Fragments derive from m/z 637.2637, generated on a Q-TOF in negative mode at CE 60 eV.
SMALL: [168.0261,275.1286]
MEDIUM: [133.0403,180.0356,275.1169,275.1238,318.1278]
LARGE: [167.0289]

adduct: [2M-H]-
formula: C16H21N3O2S
groups: lactam; thioether; pyrimidine
name: 3-[(4-cyclopropyl-6-hydroxypyrimidin-2-yl)sulfanyl]-decahydroquinolin-2-one
smiles: O=C1NC2CCCCC2CC1Sc1nc(O)cc(C2CC2)n1
